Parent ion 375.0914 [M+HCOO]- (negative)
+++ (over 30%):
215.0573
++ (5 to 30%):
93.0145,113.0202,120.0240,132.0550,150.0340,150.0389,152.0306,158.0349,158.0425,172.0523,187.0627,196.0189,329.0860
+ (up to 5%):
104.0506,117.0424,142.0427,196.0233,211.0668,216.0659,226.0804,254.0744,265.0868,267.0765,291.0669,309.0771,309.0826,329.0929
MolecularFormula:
C16H12F2N4O2
Which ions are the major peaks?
329.0860 C16H11F2N4O2-, 215.0573 C10H7N4O2-, 187.0627 C9H7N4O-, 158.0349 C8H4N3O-, 152.0306 C8H4F2N-, 132.0550 C7H6N3-, 120.0240 C7H3FN-, 113.0202 C6H3F2-
Losses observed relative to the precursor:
CH2O2 (formic acid from the adduct) to 329.0860
Which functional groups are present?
amide, benzene ring, pyrazole, aryl fluoride
Putative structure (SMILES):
[nH]1cc2ccc(NC(=O)CNC(=O)c3ccc(F)cc3F)cc2n1
Name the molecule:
2-[(2,4-difluorophenyl)formamido]-N-(2H-indazol-6-yl)acetamide
Instrument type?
Bruker timsTOF Pro 2
CE:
40 eV
Collision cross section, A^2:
247.4
